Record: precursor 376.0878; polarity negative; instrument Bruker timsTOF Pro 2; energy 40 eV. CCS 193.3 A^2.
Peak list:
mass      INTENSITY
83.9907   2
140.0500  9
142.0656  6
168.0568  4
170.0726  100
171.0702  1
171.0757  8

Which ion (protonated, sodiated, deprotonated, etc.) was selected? [M+HCOO]-. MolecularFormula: C15H14FN5OS. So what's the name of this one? 3-{1-[(2-fluorophenyl)methyl]-1H-pyrazol-5-yl}-1-[(1,3-thiazol-2-yl)methyl]urea. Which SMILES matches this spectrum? O=C(NCc1nccs1)Nc1ccnn1Cc1ccccc1F.
